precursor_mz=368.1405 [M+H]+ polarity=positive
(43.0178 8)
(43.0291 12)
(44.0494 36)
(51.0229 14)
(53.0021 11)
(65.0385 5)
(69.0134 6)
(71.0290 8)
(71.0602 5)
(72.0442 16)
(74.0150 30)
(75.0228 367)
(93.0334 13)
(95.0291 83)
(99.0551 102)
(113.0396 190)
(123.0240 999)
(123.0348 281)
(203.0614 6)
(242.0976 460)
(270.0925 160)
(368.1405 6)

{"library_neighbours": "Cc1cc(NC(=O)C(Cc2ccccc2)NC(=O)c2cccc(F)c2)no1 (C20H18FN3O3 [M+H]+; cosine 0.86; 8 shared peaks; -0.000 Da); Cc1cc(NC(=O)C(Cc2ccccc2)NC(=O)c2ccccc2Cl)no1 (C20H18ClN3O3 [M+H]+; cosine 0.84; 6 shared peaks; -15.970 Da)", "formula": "C20H18FN3O3", "fragments": "270.0925 C16H13FNO2+, 242.0976 C15H13FNO+, 123.0240 C7H4FO+, 99.0551 C4H7N2O+, 75.0228 C6H3+", "groups": "amide; benzene ring; aryl fluoride", "smiles": "Cc1cc(NC(=O)C(Cc2ccccc2)NC(=O)c2ccc(F)cc2)no1", "instrument": "Orbitrap ID-X, MSn scans merged into one pseudo-MS2", "collision_energy": "stepped or merged NCE 15/20/40/60"}
